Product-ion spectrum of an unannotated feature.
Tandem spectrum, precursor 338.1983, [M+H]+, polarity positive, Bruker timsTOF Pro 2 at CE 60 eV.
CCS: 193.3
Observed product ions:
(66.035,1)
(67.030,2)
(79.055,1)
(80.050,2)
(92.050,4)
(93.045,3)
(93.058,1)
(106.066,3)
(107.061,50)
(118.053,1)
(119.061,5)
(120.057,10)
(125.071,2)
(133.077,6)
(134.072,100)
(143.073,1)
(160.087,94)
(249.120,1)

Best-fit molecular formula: C19H23N5O
Annotation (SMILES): CCNC(=O)c1ccc(NCc2cn3c(C)cc(C)nc3n2)c(C)c1
